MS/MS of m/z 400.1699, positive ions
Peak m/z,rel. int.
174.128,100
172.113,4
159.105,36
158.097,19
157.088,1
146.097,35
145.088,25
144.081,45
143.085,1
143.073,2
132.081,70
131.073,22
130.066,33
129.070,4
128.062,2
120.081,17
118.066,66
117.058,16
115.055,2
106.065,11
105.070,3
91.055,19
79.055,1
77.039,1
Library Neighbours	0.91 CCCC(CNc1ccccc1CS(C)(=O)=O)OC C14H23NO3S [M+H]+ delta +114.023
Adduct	[M+H]+
Candidate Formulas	C11H26N7O7P (-1.3 ppm), C21H25N3O3S (+2.4 ppm), C16H25F4N3O2S (+5.7 ppm); 107 CHNOPSFCl formulas within 10 ppm
Formula	C21H25N3O3S
Smiles	NS(=O)(=O)c1ccc2c(c1)CCN2C(=O)CN1CCCCCc2ccccc21
Instrument	Bruker timsTOF Pro 2
Collision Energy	60 eV
Ccs	204.7
